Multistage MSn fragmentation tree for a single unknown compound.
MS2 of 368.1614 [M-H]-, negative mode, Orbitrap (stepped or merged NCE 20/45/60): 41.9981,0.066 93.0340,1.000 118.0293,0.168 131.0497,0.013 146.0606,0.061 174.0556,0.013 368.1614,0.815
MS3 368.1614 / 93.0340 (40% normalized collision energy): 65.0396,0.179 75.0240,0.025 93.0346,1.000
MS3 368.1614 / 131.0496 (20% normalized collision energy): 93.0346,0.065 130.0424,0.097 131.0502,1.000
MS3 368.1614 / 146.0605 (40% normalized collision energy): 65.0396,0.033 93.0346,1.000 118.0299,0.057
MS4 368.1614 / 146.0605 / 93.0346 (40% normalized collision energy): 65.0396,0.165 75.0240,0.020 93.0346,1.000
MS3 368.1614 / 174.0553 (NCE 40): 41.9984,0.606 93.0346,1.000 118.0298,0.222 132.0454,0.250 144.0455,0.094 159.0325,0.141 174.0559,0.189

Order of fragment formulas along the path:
C20H22N3O4-, minus C14H17N3O3 gives C6H5O-
C20H22N3O4-, minus C11H15N3O3 gives C9H7O-
C20H22N3O4-, minus C11H14N2O3 gives C9H8NO-, minus C3H3N gives C6H5O-
C20H22N3O4-, minus C10H14N2O2 gives C10H8NO2-
1. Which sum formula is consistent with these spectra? C20H23N3O4
2. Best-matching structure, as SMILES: c12ccccc1OCCC21NC(=O)N(CCCC2(C#N)CCOCC2)C1=O
